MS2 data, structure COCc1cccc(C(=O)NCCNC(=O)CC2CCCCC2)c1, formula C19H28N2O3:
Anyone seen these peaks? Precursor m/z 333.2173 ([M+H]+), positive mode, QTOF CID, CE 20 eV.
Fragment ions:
msms = {209.129: (100, "C11H17N2O2+"), 192.103: (77, "C11H14NO2+"), 333.218: (24, "C19H29N2O3+"), 149.060: (20, "C9H9O2+"), 167.155: (18, "C10H19N2+"), 179.119: (18, "C10H15N2O+"), 191.119: (16, "C11H15N2O+"), 301.192: (13, "C18H25N2O2+"), 168.139: (11, "C10H18NO+"), 162.092: (11, "C10H12NO+"), 165.139: (7, "C10H17N2+"), 161.107: (3, "C10H13N2+")}
Ion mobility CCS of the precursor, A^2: 193.1
